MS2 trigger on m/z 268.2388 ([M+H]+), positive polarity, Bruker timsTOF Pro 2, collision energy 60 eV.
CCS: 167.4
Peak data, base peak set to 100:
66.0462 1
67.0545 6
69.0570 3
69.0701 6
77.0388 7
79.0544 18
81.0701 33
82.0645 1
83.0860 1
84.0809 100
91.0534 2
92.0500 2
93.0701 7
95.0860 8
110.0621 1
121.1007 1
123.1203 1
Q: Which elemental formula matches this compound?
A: C15H29N3O
Q: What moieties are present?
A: secondary amine, urea, piperidine
Q: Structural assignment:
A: CC1(C)CC(NC(=O)NC2CCCC2)CC(C)(C)N1
